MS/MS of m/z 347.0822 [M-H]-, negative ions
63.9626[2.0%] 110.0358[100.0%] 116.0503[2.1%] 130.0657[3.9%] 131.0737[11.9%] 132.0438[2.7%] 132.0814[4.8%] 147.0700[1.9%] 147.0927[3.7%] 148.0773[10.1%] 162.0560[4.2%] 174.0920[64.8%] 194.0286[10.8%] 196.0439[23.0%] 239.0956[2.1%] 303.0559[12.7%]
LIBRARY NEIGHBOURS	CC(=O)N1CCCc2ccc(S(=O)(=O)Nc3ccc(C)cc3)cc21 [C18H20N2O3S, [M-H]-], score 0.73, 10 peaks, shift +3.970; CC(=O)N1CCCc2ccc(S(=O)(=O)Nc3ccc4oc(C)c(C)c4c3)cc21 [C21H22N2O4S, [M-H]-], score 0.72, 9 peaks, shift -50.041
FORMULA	C15H16N4O4S
PRECURSOR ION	C15H15N4O4S-
FRAGMENTS	196.0439 C9H10NO2S-, 174.0920 C11H12NO-, 110.0358 C4H4N3O-
SMILES	CC(=O)N1CCCc2ccc(S(=O)(=O)Nc3ccc(O)nn3)cc21
NAME	1-acetyl-N-(6-hydroxypyridazin-3-yl)-1,2,3,4-tetrahydroquinoline-7-sulfonamide
INSTRUMENT	Bruker timsTOF Pro 2
COLLISION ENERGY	60 eV
CCS	180.3
